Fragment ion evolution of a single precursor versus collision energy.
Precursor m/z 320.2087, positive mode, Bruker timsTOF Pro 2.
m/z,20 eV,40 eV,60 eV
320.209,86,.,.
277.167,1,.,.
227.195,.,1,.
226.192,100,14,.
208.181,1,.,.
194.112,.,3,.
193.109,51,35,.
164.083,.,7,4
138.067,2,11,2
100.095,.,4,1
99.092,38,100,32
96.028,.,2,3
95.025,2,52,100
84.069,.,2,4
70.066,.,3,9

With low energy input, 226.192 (C12H24N3O+) is the prominent product ion; with high energy input, 95.025 (C4H3N2O+) is.
Anyone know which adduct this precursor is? [M+H]+
Give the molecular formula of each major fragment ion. 226.192 C12H24N3O+, 193.109 C9H13N4O+, 138.067 C6H8N3O+, 99.092 C5H11N2+, 95.025 C4H3N2O+
Give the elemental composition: C16H25N5O2
Annotated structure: O=C(CN1CCN(C(=O)c2cn[nH]c2)CC1)NC1CCCCC1
Identify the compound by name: N-cyclohexyl-2-[4-(1H-pyrazole-4-carbonyl)piperazin-1-yl]acetamide
